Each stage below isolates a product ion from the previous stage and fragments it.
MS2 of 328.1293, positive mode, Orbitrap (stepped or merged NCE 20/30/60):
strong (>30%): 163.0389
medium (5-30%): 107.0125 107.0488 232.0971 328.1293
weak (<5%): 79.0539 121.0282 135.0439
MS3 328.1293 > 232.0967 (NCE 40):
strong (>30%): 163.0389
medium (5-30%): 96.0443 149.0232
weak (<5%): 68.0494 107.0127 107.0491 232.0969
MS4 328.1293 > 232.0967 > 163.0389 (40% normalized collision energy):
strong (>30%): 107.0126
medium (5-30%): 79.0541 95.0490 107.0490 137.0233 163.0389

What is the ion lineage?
C17H18N3O4+ -(C4H4N2O)-> C13H14NO3+ -(C4H7N)-> C9H7O3+
{"adduct": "[M+H]+", "formula": "C17H17N3O4", "smiles": "O=C(c1cccc2c1OCCO2)N1CCC(Oc2cnccn2)C1"}
